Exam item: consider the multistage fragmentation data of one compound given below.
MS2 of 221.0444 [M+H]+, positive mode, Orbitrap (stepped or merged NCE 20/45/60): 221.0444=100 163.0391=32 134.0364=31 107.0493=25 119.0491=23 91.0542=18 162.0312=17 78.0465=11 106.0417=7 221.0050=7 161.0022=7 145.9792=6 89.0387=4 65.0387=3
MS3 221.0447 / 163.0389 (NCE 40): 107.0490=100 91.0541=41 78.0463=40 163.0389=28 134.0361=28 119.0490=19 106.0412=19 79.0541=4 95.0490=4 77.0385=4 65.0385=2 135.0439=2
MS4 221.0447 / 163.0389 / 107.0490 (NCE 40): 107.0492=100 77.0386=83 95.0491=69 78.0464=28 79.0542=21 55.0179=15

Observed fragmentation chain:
C11H9O5+, minus C2H2O2 gives C9H7O3+, minus C2O2 gives C7H7O+
formula	C11H8O5
class	Phenylpropanoids and polyketides / Coumarins and derivatives
smiles	O=C(O)COc1ccc2ccc(=O)oc2c1
